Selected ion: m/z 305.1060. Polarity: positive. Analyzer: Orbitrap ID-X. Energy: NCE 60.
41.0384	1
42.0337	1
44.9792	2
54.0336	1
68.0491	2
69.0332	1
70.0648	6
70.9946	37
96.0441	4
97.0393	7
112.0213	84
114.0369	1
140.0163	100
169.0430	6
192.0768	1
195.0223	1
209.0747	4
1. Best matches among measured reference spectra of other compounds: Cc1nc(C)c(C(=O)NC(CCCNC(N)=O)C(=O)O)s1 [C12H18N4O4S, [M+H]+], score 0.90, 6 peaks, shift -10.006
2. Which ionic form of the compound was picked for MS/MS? [M+H]+
3. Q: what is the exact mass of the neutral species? 304.0994
4. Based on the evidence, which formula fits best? C14H16N4O2S
5. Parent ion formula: C14H17N4O2S+
6. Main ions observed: 169.0430 C7H9N2OS+; 140.0163 C6H6NOS+; 112.0213 C5H6NS+; 97.0393 C4H5N2O+; 70.0648 C4H8N+
7. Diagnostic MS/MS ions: 70.0648 = pyrrolinium (proline/pyrrolidine immonium)
8. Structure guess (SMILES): Cc1nc(C)c(C(=O)N2CCC(Oc3cnccn3)C2)s1
